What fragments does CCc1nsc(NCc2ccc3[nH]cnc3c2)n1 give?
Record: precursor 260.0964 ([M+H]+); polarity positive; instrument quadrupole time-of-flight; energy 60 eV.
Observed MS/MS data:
77.0390 = 33, 78.0343 = 4, 103.0335 = 4, 104.0500 = 44, 105.0481 = 7, 130.0428 = 2, 131.0607 = 100
